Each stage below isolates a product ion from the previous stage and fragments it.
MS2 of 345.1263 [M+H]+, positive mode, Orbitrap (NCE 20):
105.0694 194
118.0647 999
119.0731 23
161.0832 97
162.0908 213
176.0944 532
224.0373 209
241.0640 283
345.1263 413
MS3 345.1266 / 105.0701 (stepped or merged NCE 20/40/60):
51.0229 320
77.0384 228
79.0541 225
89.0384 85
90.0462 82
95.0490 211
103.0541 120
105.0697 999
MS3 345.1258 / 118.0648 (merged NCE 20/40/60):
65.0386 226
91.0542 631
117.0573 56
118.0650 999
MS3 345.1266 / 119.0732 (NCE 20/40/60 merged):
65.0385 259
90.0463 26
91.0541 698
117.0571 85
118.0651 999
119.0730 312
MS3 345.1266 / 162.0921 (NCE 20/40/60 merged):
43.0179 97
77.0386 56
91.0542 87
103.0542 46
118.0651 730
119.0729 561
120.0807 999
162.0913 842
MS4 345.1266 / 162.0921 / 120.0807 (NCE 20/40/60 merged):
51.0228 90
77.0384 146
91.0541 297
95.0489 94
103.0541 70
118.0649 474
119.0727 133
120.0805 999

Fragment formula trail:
C18H21N2O3S+, minus C10H12N2O3S gives C8H9+
C18H21N2O3S+, minus C10H13NO3S gives C8H8N+
C18H21N2O3S+, minus C10H12NO3S gives C8H9N+
C18H21N2O3S+, minus C8H9NO2S gives C10H12NO+, minus C2H2O gives C8H10N+
MolecularFormula:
C18H20N2O3S
2D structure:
CC(=O)N1CCc2cc(S(=O)(=O)NC(C)c3ccccc3)ccc21
